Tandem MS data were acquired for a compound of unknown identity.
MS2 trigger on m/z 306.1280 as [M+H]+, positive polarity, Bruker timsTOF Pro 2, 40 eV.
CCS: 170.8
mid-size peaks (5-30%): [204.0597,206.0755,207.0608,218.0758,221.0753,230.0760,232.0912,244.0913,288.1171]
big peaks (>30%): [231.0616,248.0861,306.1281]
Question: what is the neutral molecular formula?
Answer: C15H19N3O2S
Question: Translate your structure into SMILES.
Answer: OCC1CC(O)CN1c1ncnc2sc3c(c12)CCCC3
